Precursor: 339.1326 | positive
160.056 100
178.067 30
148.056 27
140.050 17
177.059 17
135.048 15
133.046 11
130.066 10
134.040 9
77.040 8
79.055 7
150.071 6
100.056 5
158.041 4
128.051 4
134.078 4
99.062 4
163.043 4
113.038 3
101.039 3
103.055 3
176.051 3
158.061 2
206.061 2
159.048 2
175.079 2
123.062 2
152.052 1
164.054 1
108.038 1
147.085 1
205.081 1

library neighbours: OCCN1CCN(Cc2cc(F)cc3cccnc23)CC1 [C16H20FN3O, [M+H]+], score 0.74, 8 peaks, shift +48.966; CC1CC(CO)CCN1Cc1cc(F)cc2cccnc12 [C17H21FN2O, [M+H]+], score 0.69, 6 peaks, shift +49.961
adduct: [M+H]+
formula: C17H17F3N2O2
name: 4-[4-(difluoromethyl)piperidine-1-carbonyl]-8-fluoro-6-methylquinolin-2-ol
smiles: Cc1cc(F)c2nc(O)cc(C(=O)N3CCC(C(F)F)CC3)c2c1
instrument: Bruker timsTOF Pro 2
collision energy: 60 eV
